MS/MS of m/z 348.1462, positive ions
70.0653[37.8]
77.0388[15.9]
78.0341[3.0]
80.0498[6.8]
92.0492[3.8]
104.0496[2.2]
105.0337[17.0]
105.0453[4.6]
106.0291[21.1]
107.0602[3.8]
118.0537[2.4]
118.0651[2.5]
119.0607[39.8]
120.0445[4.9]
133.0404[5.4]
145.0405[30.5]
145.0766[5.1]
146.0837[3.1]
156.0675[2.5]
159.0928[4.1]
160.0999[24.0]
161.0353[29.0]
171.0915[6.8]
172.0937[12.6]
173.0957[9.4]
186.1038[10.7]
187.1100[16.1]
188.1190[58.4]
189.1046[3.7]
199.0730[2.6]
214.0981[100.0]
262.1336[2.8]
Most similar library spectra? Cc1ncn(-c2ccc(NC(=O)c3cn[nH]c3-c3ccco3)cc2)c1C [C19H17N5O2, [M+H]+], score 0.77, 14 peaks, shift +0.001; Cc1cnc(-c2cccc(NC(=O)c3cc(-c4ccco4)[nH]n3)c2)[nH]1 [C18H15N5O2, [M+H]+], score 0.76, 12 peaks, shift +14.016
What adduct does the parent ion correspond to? [M+H]+
Monoisotopic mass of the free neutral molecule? 347.1382
Possible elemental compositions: C19H17N5O2 (+2.0 ppm), C9H24ClFN7O2P (-3.6 ppm), C17H16F3N5 (+9.1 ppm); 64 CHNOPSFCl formulas within 10 ppm
What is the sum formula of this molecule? C19H17N5O2
Formula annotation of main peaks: 214.0981 C12H12N3O+; 188.1190 C11H14N3+; 186.1038 C11H12N3+; 161.0353 C8H5N2O2+; 145.0405 C8H5N2O+; 119.0607 C7H7N2+; 105.0337 C7H5O+; 77.0388 C6H5+
SMILES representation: Cc1nc(-c2ccc(NC(=O)c3cc(-c4ccco4)[nH]n3)cc2)[nH]c1C
Instrument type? Bruker timsTOF Pro 2
CE: 60 eV
Collision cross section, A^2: 194.6
